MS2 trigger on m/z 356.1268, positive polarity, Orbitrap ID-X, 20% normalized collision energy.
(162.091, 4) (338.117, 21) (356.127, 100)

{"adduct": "[M+H]+", "formula": "C18H18ClN5O", "smiles": "Cc1nc(C(C)C)ccc1C(=O)Nc1ccn(-c2ncccc2Cl)n1"}
